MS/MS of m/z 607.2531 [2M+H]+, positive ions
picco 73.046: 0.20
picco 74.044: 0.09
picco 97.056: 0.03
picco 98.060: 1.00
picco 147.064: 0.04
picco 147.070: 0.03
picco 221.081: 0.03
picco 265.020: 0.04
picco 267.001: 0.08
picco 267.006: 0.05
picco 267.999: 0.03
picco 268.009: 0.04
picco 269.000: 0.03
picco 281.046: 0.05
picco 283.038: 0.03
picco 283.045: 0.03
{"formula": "C15H17N3O4", "fragments": "147.070 C9H9NO+, 98.060 C5H8NO+", "groups": "amide; lactam; methoxy; nitrile; benzene ring", "smiles": "C(=O)(COc1ccc(C#N)cc1OC)NC1CC(=O)N(C)C1", "instrument": "Bruker timsTOF Pro 2", "collision_energy": "60 eV", "ccs": "231.5"}
